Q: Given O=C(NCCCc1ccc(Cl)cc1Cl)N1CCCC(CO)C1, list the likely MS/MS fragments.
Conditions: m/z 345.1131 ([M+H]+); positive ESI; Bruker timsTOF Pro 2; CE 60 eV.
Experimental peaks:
m/z = 69.069,70.065,77.039,79.054,81.070,82.065,96.080,98.096,116.107,122.999,158.977
rel_int = 0.115,0.328,0.050,0.205,0.249,0.055,0.069,1.000,0.731,0.079,0.701
ann = C5H9+,C4H8N+,C6H5+,C6H7+,C6H9+,C5H8N+,C6H10N+,C6H12N+,C6H14NO+,C7H4Cl+,C7H5Cl2+
Collision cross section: 173.3
